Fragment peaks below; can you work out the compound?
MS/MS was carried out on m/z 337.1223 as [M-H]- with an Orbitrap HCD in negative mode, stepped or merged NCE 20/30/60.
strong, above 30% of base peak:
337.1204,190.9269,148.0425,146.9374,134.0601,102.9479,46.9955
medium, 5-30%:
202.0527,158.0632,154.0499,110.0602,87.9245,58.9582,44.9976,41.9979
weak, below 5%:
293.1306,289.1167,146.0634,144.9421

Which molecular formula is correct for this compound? C16H22N2O4S. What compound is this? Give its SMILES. C(=O)(NCCC(=O)NC(CCSC)C(=O)O)c1ccc(C)cc1.
